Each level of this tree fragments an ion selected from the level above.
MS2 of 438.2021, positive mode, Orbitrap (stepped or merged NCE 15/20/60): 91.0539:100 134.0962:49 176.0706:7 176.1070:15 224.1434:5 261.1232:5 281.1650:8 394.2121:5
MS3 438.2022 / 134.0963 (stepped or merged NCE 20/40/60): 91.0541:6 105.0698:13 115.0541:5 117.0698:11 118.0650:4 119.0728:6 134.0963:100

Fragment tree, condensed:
C24H28N3O5+, minus C15H16N2O5 gives C9H12N+
adduct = [M+H]+
formula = C24H27N3O5
smiles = O=C(NCC(=O)N1CCc2ccccc2C1)C1CC(O)CN1C(=O)OCc1ccccc1
